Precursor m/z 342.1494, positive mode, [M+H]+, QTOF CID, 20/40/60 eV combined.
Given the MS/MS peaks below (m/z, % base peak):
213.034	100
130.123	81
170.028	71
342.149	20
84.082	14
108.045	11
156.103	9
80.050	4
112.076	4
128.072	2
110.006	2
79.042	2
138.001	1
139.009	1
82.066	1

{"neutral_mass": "341.1409", "precursor_ion": "C15H24N3O4S+", "fragments": "213.034 C8H9N2O3S+; 170.028 C7H8NO2S+; 130.123 C7H16NO+; 108.045 C6H6NO+; 84.082 C5H10N+", "formula": "C15H23N3O4S", "smiles": "CCOCC1CCN(C(=O)NCc2ncccc2S(C)(=O)=O)C1"}
